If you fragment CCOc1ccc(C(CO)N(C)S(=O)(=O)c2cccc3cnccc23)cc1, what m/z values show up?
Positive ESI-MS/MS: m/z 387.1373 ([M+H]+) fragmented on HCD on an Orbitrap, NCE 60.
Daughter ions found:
mz,intensity,formula
129.0569,100,C9H7N+
223.0534,46,C10H11N2O2S+
146.0596,39,C9H8NO+
130.0647,25,C9H8N+
145.0518,6,C9H7NO+
194.0267,5,C9H8NO2S+
91.0538,5,C7H7+
105.0569,3,
